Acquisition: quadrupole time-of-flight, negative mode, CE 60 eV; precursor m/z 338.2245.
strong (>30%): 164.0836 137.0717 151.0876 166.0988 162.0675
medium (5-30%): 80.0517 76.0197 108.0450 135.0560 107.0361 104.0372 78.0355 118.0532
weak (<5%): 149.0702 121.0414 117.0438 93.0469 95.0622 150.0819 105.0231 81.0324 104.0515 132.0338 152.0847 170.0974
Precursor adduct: [M-H]-. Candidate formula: C21H29N3O. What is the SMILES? CN(C)C(=O)c1ccc(CNC2CC(C)(C)CCc3ccccc32)[nH]1.
